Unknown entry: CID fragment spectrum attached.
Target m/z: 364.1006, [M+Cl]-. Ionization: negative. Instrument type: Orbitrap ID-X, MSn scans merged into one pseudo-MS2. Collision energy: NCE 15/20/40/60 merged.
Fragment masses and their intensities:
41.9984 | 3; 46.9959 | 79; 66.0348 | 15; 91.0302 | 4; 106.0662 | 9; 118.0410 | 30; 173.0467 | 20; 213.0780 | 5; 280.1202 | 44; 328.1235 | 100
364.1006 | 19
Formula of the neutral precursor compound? C16H19N5OS. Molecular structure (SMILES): CSCCC(C(=O)NCc1nnc2ccccn12)n1cccc1. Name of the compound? 4-(methylsulfanyl)-2-(1H-pyrrol-1-yl)-N-([1,2,4]triazolo[4,3-a]pyridin-3-ylmethyl)butanamide.
